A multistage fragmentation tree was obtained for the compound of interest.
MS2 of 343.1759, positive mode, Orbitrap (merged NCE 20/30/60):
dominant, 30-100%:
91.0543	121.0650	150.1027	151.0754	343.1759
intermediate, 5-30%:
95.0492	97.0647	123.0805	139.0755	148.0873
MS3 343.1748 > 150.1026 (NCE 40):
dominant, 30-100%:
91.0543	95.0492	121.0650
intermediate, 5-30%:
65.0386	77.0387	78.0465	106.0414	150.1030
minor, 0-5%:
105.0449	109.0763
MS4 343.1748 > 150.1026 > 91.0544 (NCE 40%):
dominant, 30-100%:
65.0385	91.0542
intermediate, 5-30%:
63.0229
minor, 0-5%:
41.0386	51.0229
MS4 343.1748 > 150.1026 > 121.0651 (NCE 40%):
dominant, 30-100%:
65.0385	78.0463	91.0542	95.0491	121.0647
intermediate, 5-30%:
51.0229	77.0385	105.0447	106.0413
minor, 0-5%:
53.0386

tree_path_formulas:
C18H23N4O3+ -(C10H11NO3)-> C8H12N3+ -(CH5N3)-> C7H7+
1. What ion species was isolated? [M+H]+
2. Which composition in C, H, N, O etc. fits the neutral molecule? C18H22N4O3
3. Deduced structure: COc1ccc(OC)c(CNC(=O)c2ccnc(N3CCCC3)n2)c1
